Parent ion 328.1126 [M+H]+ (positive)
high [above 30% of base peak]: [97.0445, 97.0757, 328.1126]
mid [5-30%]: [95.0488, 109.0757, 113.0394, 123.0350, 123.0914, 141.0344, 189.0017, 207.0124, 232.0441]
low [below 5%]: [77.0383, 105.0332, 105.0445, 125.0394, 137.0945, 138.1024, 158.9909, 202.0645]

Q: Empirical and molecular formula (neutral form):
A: C14H18FN3O3S
Q: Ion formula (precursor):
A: C14H19FN3O3S+
Q: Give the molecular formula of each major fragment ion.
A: 232.0441 C9H11FNO3S+; 189.0017 C7H6FO3S+; 123.0914 C7H11N2+; 113.0394 C6H6FO+; 109.0757 C6H9N2+; 105.0445 C6H5N2+; 97.0757 C5H9N2+; 97.0445 C6H6F+
Q: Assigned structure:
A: COc1ccc(F)cc1S(=O)(=O)NCCn1nc(C)cc1C
Q: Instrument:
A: Orbitrap ID-X
Q: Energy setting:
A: merged NCE 20/45/60
